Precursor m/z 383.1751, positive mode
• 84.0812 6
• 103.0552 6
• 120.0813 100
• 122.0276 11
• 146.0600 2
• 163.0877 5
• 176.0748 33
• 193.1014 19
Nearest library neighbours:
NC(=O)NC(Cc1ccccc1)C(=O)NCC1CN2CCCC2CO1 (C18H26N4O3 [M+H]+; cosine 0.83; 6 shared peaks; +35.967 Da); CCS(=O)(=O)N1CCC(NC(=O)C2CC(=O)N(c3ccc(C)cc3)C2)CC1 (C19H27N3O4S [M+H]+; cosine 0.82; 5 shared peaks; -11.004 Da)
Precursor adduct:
[M+H]+
Possible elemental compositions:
C17H26N4O4S (+0.9 ppm), C20H22F4N2O (+2.6 ppm), C20H28ClFN2S (+8.5 ppm); 89 CHNOPSFCl formulas within 10 ppm
What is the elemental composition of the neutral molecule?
C17H26N4O4S
Label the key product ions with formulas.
176.0748 C7H14NO2S+; 163.0877 C9H11N2O+; 122.0276 C3H8NO2S+; 120.0813 C8H10N+; 103.0552 C8H7+; 84.0812 C5H10N+
Compound:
2-(carbamoylamino)-N-[1-(ethanesulfonyl)piperidin-4-yl]-3-phenylpropanamide
SMILES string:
CCS(=O)(=O)N1CCC(NC(=O)C(Cc2ccccc2)NC(N)=O)CC1
Which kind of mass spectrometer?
Bruker timsTOF Pro 2
CE:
40 eV
CCS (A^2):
183.9
